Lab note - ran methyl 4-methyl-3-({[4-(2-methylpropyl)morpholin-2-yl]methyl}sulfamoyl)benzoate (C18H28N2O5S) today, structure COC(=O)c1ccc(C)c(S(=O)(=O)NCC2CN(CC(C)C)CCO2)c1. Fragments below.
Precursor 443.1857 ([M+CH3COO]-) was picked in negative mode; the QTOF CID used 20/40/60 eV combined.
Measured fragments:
{"x": [149.0602, 164.0720, 213.0236, 228.0343, 341.1165, 383.1640, 443.1856],
 "relInt": [3, 5, 3, 5, 85, 100, 23],
 "annotation": ["C9H9O2-", "", "C9H9O4S-", "C9H10NO4S-", "C15H21N2O5S-", "C18H27N2O5S-", ""]}
Collision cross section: 212.6
